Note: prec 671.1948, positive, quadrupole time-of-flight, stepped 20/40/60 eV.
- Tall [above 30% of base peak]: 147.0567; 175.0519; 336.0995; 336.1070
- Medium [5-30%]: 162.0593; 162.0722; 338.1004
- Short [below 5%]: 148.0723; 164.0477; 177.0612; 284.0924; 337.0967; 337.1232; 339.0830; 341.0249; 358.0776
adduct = [2M+H]+
formula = C15H17N3O4S
fragments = 162.0593 C6H12NO2S+; 147.0567 C8H7N2O+
smiles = O=C(Cn1c(=O)[nH]c2ccccc21)N1CC2CCS(=O)(=O)C2C1
